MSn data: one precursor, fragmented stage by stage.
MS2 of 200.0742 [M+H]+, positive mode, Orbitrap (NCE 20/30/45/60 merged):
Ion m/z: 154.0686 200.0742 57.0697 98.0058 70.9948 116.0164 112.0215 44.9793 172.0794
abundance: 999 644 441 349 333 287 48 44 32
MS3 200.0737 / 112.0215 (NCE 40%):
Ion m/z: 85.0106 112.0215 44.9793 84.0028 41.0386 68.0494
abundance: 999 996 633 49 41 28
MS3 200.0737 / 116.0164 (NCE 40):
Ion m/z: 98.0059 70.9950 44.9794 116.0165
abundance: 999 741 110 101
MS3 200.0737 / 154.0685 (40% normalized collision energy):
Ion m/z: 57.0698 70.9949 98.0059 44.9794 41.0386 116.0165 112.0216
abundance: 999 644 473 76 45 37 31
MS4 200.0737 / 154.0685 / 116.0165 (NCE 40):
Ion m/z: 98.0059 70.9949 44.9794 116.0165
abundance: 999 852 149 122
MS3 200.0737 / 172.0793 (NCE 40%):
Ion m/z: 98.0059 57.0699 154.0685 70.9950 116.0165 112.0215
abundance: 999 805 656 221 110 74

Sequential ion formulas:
C9H14NO2S+, minus C5H8O gives C4H6NOS+
C9H14NO2S+, minus CH2O2 gives C8H12NS+
C9H14NO2S+, minus CO gives C8H14NOS+
{"formula": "C9H13NO2S", "smiles": "CC(C)(C)c1nc(CC(=O)O)cs1"}
